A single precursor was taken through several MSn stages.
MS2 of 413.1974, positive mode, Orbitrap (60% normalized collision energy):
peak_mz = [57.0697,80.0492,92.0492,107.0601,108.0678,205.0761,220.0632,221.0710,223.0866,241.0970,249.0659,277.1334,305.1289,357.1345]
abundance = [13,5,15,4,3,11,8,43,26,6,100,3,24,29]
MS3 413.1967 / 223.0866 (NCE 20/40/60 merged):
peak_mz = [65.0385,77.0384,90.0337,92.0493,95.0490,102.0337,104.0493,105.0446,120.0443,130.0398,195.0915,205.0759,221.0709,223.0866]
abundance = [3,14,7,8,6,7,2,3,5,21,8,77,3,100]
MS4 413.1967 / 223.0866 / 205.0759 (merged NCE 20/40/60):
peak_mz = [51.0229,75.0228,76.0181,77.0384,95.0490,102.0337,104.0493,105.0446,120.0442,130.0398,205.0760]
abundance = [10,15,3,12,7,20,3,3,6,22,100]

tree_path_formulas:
C25H25N4O2+, minus C11H14N2O gives C14H11N2O+, minus H2O gives C14H9N2+
Selected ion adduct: [M+H]+. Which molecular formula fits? C25H24N4O2. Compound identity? 4-[4-(2-METHYLPROPYL)-3-OXO-3,4-DIHYDROQUINOXALIN-2-YL]-N-[(PYRIDIN-4-YL)METHYL]BENZAMIDE. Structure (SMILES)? c1(C(=O)NCc2ccncc2)ccc(-c2nc3ccccc3n(CC(C)C)c2=O)cc1.
